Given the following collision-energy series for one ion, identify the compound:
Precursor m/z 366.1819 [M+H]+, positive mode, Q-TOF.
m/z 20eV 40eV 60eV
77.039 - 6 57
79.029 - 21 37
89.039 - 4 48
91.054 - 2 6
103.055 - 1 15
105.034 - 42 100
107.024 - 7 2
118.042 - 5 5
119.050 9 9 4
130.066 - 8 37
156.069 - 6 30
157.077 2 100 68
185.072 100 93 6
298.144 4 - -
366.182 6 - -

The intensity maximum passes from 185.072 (C11H9N2O+) at low energy to 105.034 (C7H5O+) at high energy.
FRAGMENTS	185.072 C11H9N2O+; 157.077 C10H9N2+; 156.069 C10H8N2+; 130.066 C9H8N+; 105.034 C7H5O+; 103.055 C8H7+; 89.039 C7H5+; 79.029 C4H3N2+
FORMULA	C21H23N3O3
SMILES	CCOc1ccc(OCC)c(NC(=O)c2ccc(Cn3cccn3)cc2)c1
